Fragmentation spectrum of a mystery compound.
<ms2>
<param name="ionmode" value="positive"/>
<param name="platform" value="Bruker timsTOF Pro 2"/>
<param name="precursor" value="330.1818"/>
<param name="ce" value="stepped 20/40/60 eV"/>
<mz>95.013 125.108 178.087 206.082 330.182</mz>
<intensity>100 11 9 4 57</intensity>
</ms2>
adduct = [M+H]+
neutral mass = 329.1739
precursor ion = C18H24N3O3+
fragments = 178.087 C10H12NO2+, 125.108 C7H13N2+, 95.013 C5H3O2+
formula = C18H23N3O3
rdbe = 9
groups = amide, piperidine, furan
smiles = O=C(c1ccoc1)N1CCC(c2nc(C3CCCCC3)no2)CC1
